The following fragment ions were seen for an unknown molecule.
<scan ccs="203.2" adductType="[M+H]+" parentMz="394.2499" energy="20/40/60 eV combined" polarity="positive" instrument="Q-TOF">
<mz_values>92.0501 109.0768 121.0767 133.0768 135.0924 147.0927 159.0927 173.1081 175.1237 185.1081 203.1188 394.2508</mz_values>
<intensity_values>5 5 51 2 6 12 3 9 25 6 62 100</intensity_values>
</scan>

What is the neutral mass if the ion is [M+H]+? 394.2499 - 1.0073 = 393.2426 Da.
Got 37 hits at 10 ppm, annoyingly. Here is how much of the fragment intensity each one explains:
C21H32FN3O3 -0.4 ppm, 100%
C24H31N3O2 +2.5 ppm, 100%
C19H32ClN7 +4.7 ppm, 100%
C21H35N3O2S -6.0 ppm, 100%
C17H28FN9O +6.5 ppm, 100%
C24H31N3O2 and C19H32ClN7 tie on the fragments. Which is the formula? C24H31N3O2 (+2.5 ppm, RDBE 11).
Diagnostic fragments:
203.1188 C12H15N2O+, loss of C12H17NO
185.1081 C12H13N2+, loss of C12H19NO2
175.1237 C11H15N2+, loss of C13H17NO2
173.1081 C11H13N2+, loss of C13H19NO2
147.0927 C9H11N2+, loss of C15H21NO2
135.0924 C8H11N2+, loss of C16H21NO2
121.0767 C7H9N2+, loss of C17H23NO2
Assigned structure Cc1ccc(OC2CCN(C(=O)C3CCN(c4ccc(C)cn4)CC3)CC2)cc1; molecular formula C24H31N3O2.
